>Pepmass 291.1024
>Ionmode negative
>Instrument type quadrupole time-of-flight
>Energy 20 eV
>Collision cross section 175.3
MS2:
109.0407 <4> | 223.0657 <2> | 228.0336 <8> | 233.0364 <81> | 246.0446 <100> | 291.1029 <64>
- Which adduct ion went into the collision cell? [M-H]-
- Mass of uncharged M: 292.1091
- Which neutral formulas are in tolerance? C6H19Cl2FN8 (+1.0 ppm), C14H17ClN4O (+2.0 ppm), C8H19ClF2N4O3 (-5.8 ppm), C17H15F3O (+7.5 ppm), C15H12N6O (+8.3 ppm); 41 CHNOPSFCl formulas within 10 ppm
- Neutral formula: C14H17ClN4O
- MS2 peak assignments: 246.0446 C12H9ClN3O-, 233.0364 C11H8ClN3O-, 228.0336 C12H7ClN3-, 109.0407 C5H5N2O-
- Which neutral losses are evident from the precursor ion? C2H7N (dimethylamine or ethylamine) to 246.0446
- Structural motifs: amide; tertiary amine; benzene ring; pyrazole; aryl chloride
- Give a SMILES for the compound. CN(C)CC(NC(=O)c1cc[nH]n1)c1ccc(Cl)cc1
